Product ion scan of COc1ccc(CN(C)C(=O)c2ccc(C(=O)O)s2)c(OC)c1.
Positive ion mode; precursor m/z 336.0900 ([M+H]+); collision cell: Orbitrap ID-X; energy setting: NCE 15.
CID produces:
strong (>30%): 151.0753
medium (5-30%): 154.9796 198.0219
